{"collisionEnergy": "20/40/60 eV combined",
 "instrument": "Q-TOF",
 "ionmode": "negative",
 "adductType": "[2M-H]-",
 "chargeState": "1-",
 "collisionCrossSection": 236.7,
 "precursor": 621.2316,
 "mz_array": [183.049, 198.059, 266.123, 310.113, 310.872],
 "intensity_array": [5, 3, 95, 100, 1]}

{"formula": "C15H21NO4S", "smiles": "CC(C)c1ccc(S(=O)(=O)N2CCCC(C(=O)O)C2)cc1"}
